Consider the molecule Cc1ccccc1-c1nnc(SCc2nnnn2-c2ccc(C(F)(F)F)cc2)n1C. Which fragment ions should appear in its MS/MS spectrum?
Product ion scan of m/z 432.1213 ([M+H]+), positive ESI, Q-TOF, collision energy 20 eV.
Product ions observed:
<m_z>432.1228 245.0864 218.0753 206.0752 199.0487 174.1037 145.0770 118.0666</m_z>
<intensity>100 6 61 81 30 5 45 3</intensity>
CCS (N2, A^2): 199.9
